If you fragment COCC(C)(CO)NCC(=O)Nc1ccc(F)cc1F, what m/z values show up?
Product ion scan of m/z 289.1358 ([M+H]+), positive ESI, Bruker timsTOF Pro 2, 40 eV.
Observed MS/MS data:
70.0660:8 71.0489:7 73.0643:18 82.0646:11 83.0279:2 85.0649:20 90.0357:2 103.0759:8 110.0392:4 111.0468:2 122.0416:2 130.0471:100 132.1021:5 132.1053:3 142.0466:91 182.0795:3
CCS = 166.2
